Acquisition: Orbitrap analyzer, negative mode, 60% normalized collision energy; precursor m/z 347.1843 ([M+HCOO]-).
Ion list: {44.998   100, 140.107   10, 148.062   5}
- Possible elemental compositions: C7H24ClFN10 (+1.0 ppm), C15H22N6O (+1.9 ppm), C14H26F4O2 (-2.6 ppm), C20H24F2 (+4.9 ppm); 9 CHNOPSFCl formulas within 5 ppm
- Formula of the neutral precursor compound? C15H22N6O
- Parent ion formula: C16H23N6O3-
- Fragment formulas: 148.062 C6H6N5-, 140.107 C8H14NO-
- What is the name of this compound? N-tert-butyl-1-{5-methyl-[1,2,4]triazolo[1,5-a]pyrimidin-7-yl}pyrrolidine-3-carboxamide
- Resolved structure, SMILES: Cc1cc(N2CCC(C(=O)NC(C)(C)C)C2)n2ncnc2n1
